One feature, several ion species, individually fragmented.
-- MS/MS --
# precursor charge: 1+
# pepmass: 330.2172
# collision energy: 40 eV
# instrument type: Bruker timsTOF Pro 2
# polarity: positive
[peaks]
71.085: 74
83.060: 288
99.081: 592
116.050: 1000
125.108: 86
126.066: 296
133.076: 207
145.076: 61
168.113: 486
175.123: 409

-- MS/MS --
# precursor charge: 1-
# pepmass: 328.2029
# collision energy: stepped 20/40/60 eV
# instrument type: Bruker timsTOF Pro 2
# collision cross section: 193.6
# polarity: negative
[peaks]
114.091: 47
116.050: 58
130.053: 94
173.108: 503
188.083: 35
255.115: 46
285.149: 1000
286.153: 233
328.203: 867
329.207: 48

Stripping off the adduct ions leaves 329.2099 from 330.2172 as [M+H]+; 329.2102 from 328.2029 as [M-H]-.
1. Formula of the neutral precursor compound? C19H27N3O2
2. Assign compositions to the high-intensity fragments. from the [M-H]- precursor, 285.149 C16H19N3O2-, 173.108 C11H13N2-, 130.053 C8H6N2-, 116.050 C8H6N-, 114.091 C6H12NO-
3. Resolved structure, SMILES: c1cc(CN(C(=O)CNC(=O)CC(C)(C)C)C(C)C)ccc1C#N
4. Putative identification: N-({[(4-cyanophenyl)methyl](propan-2-yl)carbamoyl}methyl)-3,3-dimethylbutanamide
